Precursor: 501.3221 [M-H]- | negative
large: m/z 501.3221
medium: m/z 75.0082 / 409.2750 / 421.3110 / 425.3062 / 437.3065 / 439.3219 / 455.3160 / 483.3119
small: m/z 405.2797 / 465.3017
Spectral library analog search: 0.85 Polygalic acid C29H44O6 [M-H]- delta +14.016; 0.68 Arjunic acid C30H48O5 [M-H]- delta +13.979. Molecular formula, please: C30H46O6. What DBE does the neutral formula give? 8. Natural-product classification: Terpenoids > Triterpenoids. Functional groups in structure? carboxylic acid; alcohol. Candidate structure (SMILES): C12CC(C)(C)CCC1(C(=O)O)CCC1(C)C2=CCC2C3(C)CC(O)C(O)C(C)(C(=O)O)C3CCC21C. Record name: Medicagenic acid. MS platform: Orbitrap ID-X. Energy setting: merged NCE 20/60.
